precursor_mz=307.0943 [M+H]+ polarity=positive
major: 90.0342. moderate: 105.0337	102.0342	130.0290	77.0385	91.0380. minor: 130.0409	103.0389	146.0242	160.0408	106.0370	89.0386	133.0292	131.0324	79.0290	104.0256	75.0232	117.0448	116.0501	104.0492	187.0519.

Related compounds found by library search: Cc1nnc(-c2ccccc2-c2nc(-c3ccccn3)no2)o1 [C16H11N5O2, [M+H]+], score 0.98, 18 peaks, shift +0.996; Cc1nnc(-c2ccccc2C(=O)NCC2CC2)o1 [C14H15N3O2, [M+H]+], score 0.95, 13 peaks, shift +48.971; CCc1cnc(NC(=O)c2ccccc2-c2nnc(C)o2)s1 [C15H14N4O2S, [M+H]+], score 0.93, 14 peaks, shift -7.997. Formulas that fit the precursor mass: C8H15F4N4O2P (+0.5 ppm), C11H21ClF2O3S (+0.7 ppm), C15H10N6O2 (+1.6 ppm), C19H14O4 (-7.1 ppm), C15H12F6 (+8.8 ppm); 64 CHNOPSFCl formulas within 10 ppm. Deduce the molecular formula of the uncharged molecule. C15H10N6O2. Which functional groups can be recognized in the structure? benzene ring. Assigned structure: Cc1nnc(-c2ccccc2-c2nc(-c3cnccn3)no2)o1. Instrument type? Bruker timsTOF Pro 2. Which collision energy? 60 eV. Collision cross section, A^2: 164.1.
